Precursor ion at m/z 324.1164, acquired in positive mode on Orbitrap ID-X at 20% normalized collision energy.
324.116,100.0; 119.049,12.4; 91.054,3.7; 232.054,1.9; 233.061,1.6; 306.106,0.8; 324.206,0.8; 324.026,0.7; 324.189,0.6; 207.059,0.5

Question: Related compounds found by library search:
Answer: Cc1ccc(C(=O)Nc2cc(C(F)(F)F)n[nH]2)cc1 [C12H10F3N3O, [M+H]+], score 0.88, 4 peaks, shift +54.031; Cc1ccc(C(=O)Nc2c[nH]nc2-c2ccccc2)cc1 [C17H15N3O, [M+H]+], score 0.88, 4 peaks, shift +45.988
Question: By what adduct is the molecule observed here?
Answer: [M+H]+
Question: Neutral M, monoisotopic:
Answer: 323.1092
Question: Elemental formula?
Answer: C18H17N3OS
Question: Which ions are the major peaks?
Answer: 119.049 C8H7O+; 91.054 C7H7+
Question: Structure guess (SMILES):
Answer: c1ccccc1CNc1nc(N)c(C(=O)c2ccc(C)cc2)s1
